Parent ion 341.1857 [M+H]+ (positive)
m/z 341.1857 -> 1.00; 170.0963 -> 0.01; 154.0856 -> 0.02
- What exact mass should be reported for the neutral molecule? 340.1787
- Formulas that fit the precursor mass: C10H22F2N8O3 (+0.4 ppm), C20H24N2O3 (-0.8 ppm), C12H28N4O5S (+1.1 ppm), C15H33ClN2S2 (+3.1 ppm), C14H30Cl2N4O (-3.7 ppm); 19 CHNOPSFCl formulas within 5 ppm
- Formula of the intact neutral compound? C20H24N2O3
- Rings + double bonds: 10
- MS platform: Orbitrap ID-X
- CE: 20% (normalized)
